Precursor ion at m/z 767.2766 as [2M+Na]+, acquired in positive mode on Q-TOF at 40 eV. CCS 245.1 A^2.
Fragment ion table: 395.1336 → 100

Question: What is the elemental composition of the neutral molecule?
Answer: C18H20N4O5
